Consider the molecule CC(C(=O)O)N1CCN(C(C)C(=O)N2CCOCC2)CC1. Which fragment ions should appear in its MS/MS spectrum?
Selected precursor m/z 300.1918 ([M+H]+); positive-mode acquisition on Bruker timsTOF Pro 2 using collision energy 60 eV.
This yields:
>30%	112.100 [C6H12N2+] / 97.076 [C5H9N2+]
5-30%	139.123 [C8H15N2+] / 125.108 [C7H13N2+] / 111.092 [C6H11N2+] / 100.076 [C5H10NO+] / 96.081 [C6H10N+] / 84.081 [C5H10N+] / 83.060 [C4H7N2+] / 70.066 [C4H8N+]
<5%	128.070 [C6H10NO2+] / 68.050 [C4H6N+]
